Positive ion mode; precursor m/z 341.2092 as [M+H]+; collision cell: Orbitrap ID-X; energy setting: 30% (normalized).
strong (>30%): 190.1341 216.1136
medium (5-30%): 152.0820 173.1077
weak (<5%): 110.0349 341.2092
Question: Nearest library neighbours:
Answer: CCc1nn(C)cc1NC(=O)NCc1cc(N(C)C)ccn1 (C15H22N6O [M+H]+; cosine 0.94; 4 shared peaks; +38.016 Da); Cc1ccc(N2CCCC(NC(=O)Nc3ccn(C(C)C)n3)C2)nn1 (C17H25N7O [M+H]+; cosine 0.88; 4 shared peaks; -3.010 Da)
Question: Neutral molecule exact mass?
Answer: 340.2012
Question: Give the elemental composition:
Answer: C18H24N6O
Question: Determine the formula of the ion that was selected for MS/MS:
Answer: C18H25N6O+
Question: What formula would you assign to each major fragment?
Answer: 216.1136 C12H14N3O+, 190.1341 C11H16N3+, 173.1077 C11H13N2+, 152.0820 C7H10N3O+
Question: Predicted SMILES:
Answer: CC(C)n1cc(NC(=O)N2Cc3ncccc3N3CCCC3C2)cn1
